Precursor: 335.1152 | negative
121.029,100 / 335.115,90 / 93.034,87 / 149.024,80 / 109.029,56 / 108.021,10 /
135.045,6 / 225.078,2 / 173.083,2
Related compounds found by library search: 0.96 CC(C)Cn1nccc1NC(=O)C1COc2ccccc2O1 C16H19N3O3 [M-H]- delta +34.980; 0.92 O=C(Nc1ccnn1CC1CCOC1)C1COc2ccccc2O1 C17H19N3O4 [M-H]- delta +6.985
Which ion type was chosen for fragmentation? [M-H]-
What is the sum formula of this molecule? C18H16N4O3
What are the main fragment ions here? 149.024 C8H5O3-; 135.045 C8H7O2-; 121.029 C7H5O2-; 109.029 C6H5O2-; 108.021 C4H2N3O-; 93.034 C6H5O-
Which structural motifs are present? amide, benzene ring, pyridine, pyrazole
Proposed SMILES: O=C(Nc1ccnn1Cc1ccccn1)C1COc2ccccc2O1
Which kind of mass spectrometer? Bruker timsTOF Pro 2
Energy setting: 20/40/60 eV combined
Collision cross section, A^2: 192.2
